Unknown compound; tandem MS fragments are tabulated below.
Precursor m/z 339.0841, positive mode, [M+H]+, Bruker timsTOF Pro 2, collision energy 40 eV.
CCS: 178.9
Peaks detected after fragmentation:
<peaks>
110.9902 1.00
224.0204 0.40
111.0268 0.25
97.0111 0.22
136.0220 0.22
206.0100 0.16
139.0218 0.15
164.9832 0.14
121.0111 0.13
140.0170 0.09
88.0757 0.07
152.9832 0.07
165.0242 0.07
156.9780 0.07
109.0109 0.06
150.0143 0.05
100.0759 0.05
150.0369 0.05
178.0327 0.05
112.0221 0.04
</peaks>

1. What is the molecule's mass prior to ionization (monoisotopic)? 338.0759
2. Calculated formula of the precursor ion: C15H19N2O3S2+
3. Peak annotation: 224.0204 C10H10NOS2+, 136.0220 C7H6NS+, 110.9902 C5H3OS+
4. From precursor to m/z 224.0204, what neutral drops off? C5H9NO2
5. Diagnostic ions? 100.0759 = methylene-morpholinium
6. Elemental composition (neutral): C15H18N2O3S2
7. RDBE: 8
8. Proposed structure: CC(SCc1cc(-c2cccs2)on1)C(=O)N1CCOCC1
